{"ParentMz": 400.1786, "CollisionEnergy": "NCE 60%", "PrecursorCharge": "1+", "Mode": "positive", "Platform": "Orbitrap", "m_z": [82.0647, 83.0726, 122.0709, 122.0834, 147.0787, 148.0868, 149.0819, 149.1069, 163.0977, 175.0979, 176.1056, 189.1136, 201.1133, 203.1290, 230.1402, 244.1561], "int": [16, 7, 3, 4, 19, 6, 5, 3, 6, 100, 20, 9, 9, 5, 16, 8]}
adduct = [M+H]+
formula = C20H25N5O2S
precursor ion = C20H26N5O2S+
fragments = 176.1056 C9H12N4+, 175.0979 C9H11N4+, 147.0787 C8H9N3+
smiles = Cc1cc(N2CCC(N(C)S(=O)(=O)Cc3ccccc3)C2)n2nc(C)cc2n1
